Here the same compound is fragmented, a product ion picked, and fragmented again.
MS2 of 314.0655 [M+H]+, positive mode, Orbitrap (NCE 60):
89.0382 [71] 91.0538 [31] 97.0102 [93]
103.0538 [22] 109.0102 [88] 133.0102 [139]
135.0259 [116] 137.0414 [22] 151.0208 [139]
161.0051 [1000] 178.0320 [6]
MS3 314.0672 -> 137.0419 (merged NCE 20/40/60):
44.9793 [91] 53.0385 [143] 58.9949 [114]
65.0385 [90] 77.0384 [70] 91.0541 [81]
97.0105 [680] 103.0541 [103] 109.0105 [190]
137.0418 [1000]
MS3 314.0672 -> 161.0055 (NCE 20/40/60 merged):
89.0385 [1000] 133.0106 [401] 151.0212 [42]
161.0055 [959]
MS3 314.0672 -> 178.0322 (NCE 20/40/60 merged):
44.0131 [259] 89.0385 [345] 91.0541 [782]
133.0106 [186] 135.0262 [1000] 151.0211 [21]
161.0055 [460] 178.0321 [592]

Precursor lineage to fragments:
C17H16NOS2+ -(C9H7NOS)-> C8H9S+
C17H16NOS2+ -(C8H11NS)-> C9H5OS+
C17H16NOS2+ -(C8H8S)-> C9H8NOS+
Q: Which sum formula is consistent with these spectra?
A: C17H15NOS2
Q: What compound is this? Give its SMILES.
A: c1ccc2sc(C(=O)NCC3(c4ccsc4)CC3)cc2c1
